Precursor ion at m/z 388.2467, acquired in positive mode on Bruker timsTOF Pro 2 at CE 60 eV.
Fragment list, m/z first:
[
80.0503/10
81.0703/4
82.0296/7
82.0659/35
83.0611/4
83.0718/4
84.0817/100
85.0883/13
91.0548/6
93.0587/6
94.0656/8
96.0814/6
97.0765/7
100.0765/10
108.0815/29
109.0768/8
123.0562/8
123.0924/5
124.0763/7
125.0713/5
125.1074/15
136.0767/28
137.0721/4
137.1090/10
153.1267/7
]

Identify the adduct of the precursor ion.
[M+H]+
Neutral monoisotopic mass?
387.2383
Elemental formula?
C19H29N7O2
Fragment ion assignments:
137.1090 C8H13N2+; 136.0767 C8H10NO+; 125.1074 C7H13N2+; 84.0817 C5H10N+; 82.0659 C5H8N+
Unsaturation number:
9
Tentative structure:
Cc1c(C(=O)NC(C)c2nc(C3CCCCC3)no2)nnn1C1CCNCC1
State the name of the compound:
N-[1-(3-cyclohexyl-1,2,4-oxadiazol-5-yl)ethyl]-5-methyl-1-(piperidin-4-yl)-1H-1,2,3-triazole-4-carboxamide
